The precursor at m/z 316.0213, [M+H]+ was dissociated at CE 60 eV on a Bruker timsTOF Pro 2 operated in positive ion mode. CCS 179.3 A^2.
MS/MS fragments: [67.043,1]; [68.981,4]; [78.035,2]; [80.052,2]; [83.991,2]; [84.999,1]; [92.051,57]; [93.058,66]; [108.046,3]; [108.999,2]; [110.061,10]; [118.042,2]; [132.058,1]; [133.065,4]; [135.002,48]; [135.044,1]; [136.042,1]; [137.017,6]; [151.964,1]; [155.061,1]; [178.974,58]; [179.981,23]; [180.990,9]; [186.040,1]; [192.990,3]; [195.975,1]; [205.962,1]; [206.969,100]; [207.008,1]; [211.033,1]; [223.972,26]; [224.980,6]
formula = C14H9N3O2S2
smiles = O=C(OCc1cccnc1)c1cc2c(nc3sccn32)s1
name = (pyridin-3-yl)methyl 5,9-dithia-1,7-diazatricyclo[6.3.0.0,2,6]undeca-2(6),3,7,10-tetraene-4-carboxylate
